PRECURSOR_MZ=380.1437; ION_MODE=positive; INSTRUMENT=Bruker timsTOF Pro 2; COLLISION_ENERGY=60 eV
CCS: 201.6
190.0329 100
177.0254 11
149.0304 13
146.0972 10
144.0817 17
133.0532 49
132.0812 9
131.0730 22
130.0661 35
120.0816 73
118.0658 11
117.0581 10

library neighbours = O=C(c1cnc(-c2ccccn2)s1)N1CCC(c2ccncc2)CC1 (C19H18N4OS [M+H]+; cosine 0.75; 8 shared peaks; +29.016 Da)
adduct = [M+H]+
neutral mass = 379.1354
candidate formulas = C13H23ClFN7OS (+1.8 ppm), C21H21N3O2S (+2.6 ppm), C13H17N9O5 (+3.1 ppm), C13H28F2NO5PS (-7.8 ppm), C16H26ClNO7 (-8.9 ppm); 108 CHNOPSFCl formulas within 10 ppm
formula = C21H21N3O2S
fragments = 190.0329 C10H8NOS+, 133.0532 C8H7NO+, 131.0730 C9H9N+, 130.0661 C9H8N+, 120.0816 C8H10N+
smiles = COc1ccc(-c2ncc(C(=O)N3CCCC(c4ccncc4)C3)s2)cc1
name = 4-{1-[2-(4-methoxyphenyl)-1,3-thiazole-5-carbonyl]piperidin-3-yl}pyridine
